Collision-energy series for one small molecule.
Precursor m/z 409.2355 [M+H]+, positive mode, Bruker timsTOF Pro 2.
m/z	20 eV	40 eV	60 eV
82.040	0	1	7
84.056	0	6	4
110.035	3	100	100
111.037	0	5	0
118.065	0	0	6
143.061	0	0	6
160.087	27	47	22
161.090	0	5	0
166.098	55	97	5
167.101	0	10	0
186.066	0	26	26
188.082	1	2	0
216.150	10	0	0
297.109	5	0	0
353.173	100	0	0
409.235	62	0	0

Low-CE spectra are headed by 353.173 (C18H21N6O2+); high-CE spectra are headed by 110.035 (C4H4N3O+).
formula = C22H28N6O2
smiles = CC(C)Cn1nccc1NC(=O)C(=O)Nc1cc(-c2ccccc2)nn1C(C)(C)C
name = N'-(1-tert-butyl-3-phenyl-1H-pyrazol-5-yl)-N-[1-(2-methylpropyl)-1H-pyrazol-5-yl]ethanediamide
